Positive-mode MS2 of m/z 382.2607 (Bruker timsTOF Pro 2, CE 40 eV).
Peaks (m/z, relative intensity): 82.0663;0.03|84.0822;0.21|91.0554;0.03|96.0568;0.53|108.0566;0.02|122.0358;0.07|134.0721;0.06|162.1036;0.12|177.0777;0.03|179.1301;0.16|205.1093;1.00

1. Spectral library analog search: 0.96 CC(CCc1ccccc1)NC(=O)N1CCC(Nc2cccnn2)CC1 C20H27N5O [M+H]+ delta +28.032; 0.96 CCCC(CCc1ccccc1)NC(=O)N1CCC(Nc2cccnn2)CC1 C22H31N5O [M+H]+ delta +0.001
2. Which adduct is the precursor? [M+H]+
3. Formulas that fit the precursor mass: C19H40FNOS2 (-0.3 ppm), C22H31N5O (+1.5 ppm), C22H39NS2 (+2.7 ppm), C18H39NO5S (-3.9 ppm), C20H41Cl2NO (-8.1 ppm); 23 CHNOPSFCl formulas within 10 ppm
4. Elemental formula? C22H31N5O
5. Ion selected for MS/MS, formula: C22H32N5O+
6. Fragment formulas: 205.1093 C10H13N4O+, 179.1301 C9H15N4+, 162.1036 C9H12N3+, 134.0721 C7H8N3+, 96.0568 C4H6N3+, 84.0822 C5H10N+
7. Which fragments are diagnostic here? 91.0554 = benzyl/tropylium, 84.0822 = tetrahydropyridinium (piperidine type)
8. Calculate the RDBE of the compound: 10
9. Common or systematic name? N-(2-benzyl-3-methylbutyl)-4-[(pyridazin-3-yl)amino]piperidine-1-carboxamide
10. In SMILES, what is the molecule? CC(C)C(CNC(=O)N1CCC(Nc2cccnn2)CC1)Cc1ccccc1
